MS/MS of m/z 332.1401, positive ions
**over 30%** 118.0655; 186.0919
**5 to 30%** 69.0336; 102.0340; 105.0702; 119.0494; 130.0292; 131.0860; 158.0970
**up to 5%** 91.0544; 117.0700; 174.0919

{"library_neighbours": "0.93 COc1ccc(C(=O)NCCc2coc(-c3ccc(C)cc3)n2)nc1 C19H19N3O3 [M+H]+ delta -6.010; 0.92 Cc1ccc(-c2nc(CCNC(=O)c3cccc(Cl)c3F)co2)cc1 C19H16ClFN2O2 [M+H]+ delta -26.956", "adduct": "[M+H]+", "neutral_mass": "331.1321", "formula": "C20H17N3O2", "precursor_ion": "C20H18N3O2+", "fragments": "186.0919 C12H12NO+; 158.0970 C11H12N+; 130.0292 C8H4NO+; 118.0655 C8H8N+; 102.0340 C7H4N+", "name": "3-cyano-N-{2-[2-(4-methylphenyl)-1,3-oxazol-4-yl]ethyl}benzamide", "smiles": "Cc1ccc(-c2nc(CCNC(=O)c3cccc(C#N)c3)co2)cc1", "instrument": "Bruker timsTOF Pro 2", "collision_energy": "40 eV", "ccs": "184.6"}
